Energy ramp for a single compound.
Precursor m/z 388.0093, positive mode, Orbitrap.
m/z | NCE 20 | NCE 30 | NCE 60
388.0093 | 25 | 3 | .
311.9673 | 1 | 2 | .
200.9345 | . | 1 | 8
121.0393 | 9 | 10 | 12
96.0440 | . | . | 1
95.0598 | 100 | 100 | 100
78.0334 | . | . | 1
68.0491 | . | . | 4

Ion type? [M+H]+. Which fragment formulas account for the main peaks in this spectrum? 121.0393 C6H5N2O+; 95.0598 C5H7N2+. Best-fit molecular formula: C17H11BrFN3O2. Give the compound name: ERK5-IN-2. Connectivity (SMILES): O=C(Nc1cccnc1)c1cc(C(=O)c2c(F)cccc2Br)c[nH]1.
